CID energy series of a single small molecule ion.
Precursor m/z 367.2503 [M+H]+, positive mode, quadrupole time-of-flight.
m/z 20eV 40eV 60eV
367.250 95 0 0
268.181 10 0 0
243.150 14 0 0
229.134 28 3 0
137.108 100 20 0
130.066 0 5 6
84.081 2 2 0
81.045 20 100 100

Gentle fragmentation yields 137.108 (C8H13N2+) as the main ion, while stronger fragmentation makes 81.045 (C4H5N2+) the main ion.
Can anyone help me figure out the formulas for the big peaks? 268.181 C17H22N3+; 243.150 C15H19N2O+; 229.134 C14H17N2O+; 137.108 C8H13N2+; 81.045 C4H5N2+. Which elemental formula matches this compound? C22H30N4O. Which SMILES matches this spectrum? CC(C)(C)n1cc(CN2Cc3ccccc3CC2C(=O)N2CCCC2)cn1.
